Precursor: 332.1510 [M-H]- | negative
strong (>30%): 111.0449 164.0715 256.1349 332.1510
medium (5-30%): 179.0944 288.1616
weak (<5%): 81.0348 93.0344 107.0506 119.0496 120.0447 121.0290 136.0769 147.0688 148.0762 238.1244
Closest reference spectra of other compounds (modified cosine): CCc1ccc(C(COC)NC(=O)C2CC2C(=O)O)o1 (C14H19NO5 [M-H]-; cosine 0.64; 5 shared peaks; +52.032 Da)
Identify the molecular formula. C18H23NO5
Groups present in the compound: carboxylic acid, methoxy, tertiary amine, pyrrolidine, furan
Output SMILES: COCc1ccc(C2CCCN2C(C)c2cc(C)c(C(=O)O)o2)o1
Instrument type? Bruker timsTOF Pro 2
CE: 20/40/60 eV combined
CCS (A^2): 190.0
